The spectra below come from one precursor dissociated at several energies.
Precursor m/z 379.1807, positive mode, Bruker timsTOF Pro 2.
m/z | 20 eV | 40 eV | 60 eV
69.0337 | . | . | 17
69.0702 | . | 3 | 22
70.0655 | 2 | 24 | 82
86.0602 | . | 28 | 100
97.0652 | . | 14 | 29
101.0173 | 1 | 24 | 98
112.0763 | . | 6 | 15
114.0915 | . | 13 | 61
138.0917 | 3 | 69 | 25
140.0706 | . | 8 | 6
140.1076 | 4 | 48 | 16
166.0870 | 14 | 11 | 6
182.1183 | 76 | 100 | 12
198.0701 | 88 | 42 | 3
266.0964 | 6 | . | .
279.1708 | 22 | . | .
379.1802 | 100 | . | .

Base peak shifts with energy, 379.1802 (C18H27N4O3S+) first, then 86.0602 (C4H8NO+) at the top of the ramp.
Question: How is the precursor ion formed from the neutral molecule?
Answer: [M+H]+
Question: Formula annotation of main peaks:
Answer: 279.1708 C15H23N2O3+, 198.0701 C8H12N3OS+, 182.1183 C10H16NO2+, 166.0870 C9H12NO2+, 140.1076 C8H14NO+, 138.0917 C8H12NO+, 114.0915 C6H12NO+, 112.0763 C6H10NO+
Question: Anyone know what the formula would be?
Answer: C18H26N4O3S
Question: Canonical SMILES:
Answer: CC(CC(=O)N1CCCC1C(=O)Nc1nccs1)NC(=O)C1CCCC1
